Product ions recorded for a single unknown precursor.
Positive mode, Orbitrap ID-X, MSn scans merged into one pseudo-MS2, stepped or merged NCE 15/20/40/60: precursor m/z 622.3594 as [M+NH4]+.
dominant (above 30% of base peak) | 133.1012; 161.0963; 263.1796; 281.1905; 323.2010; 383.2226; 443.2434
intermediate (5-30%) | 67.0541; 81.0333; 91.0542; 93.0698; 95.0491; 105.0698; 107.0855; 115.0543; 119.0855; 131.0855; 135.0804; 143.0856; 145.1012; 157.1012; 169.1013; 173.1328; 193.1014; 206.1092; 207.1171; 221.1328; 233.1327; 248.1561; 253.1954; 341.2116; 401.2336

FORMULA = C33H48O10
SMILES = C=C1C(OC(C)=O)CCC2(C)C(OC(C)=O)C(OC(C)=O)C3=C(C)CC(OC(=O)C(C)CC)C(C(OC(C)=O)C12)C3(C)C
